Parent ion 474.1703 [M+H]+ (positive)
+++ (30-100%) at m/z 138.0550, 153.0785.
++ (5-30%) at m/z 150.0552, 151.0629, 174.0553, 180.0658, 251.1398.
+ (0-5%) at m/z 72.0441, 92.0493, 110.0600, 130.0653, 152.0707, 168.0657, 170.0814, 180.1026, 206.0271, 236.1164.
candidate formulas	C23H27N3O6S (+2.0 ppm), C18H25ClF5N5O2 (+2.8 ppm), C20H31ClF3NO4S (+3.3 ppm), C24H28FN3O2S2 (+4.9 ppm); 133 CHNOPSFCl formulas within 5 ppm
formula	C23H27N3O6S
precursor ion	C23H28N3O6S+
fragments	251.1398 C13H19N2O3+; 180.0658 C9H10NO3+; 153.0785 C8H11NO2+; 151.0629 C8H9NO2+; 150.0552 C8H8NO2+
rdbe	12
smiles	CCN(CC)C(=O)c1cc(NS(=O)(=O)c2ccc3[nH]c(=O)cc(C)c3c2)c(OC)c(OC)c1
instrument	Orbitrap ID-X
collision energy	NCE 60%
